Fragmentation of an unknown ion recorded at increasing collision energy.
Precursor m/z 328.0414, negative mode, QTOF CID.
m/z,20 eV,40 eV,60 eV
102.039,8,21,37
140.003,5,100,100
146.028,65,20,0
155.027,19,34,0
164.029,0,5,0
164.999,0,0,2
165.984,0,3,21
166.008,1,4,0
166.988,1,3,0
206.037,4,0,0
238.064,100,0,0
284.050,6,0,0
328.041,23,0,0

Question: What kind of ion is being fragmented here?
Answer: [M-H]-
Question: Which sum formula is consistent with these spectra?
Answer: C14H16ClNO4S
Question: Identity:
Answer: 3-[2-(5-chloro-2-methoxyphenyl)acetamido]thiolane-3-carboxylic acid
Question: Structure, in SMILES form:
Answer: COc1ccc(Cl)cc1CC(=O)NC1(C(=O)O)CCSC1
